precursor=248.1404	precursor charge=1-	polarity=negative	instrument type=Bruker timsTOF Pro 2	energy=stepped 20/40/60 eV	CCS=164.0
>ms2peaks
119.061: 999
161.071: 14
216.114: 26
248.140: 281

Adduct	[M-H]-
Formula	C13H19N3O2
Fragments	119.061 C7H7N2-
Groups	amide; methoxy; pyrimidine
Smiles	CCC(COC)NC(=O)c1cnc(C2CC2)nc1
